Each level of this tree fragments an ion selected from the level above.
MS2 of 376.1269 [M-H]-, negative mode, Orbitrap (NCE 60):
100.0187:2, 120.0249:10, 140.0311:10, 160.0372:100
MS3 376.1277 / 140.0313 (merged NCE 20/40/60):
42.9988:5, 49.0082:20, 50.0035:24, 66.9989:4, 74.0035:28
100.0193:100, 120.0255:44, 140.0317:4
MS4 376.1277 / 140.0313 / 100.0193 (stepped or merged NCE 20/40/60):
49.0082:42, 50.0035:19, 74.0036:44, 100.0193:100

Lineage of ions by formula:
C19H17F3N3O2-, minus C12H13FN2O2 gives C7H4F2N-, minus F2H2 gives C7H2N-
Which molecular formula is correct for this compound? C19H18F3N3O2. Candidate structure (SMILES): O=C(NCC1CC(=O)N(c2ccccc2)C1)Nc1ccccc1C(F)(F)F.
